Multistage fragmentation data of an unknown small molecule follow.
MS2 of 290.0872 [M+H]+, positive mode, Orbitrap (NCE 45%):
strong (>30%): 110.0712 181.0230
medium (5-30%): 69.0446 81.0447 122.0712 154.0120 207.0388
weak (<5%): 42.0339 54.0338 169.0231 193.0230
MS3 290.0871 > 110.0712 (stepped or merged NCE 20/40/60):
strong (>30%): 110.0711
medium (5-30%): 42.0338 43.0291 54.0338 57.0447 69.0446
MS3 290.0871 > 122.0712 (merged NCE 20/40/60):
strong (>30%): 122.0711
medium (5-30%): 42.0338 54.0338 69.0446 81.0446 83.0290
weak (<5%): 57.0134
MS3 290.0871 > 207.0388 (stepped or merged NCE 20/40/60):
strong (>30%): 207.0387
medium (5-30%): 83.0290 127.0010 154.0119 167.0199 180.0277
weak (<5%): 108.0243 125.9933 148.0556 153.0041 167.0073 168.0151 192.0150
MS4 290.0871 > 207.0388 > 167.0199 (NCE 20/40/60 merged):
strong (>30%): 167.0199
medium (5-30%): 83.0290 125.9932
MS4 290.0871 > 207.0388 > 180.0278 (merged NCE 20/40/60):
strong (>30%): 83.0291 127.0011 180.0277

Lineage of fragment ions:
C13H13FN5S+ -(C8H5FN2S)-> C5H8N3+
C13H13FN5S+ -(C7H5FN2S)-> C6H8N3+
C13H13FN5S+ -(C3H5N3)-> C10H8FN2S+ -(C2H2N)-> C8H6FNS+
C13H13FN5S+ -(C3H5N3)-> C10H8FN2S+ -(CHN)-> C9H7FNS+
Give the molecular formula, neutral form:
C13H12FN5S
SMILES:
c1(C2CN(c3nc4cccc(F)c4s3)C2)n[nH]c(C)n1
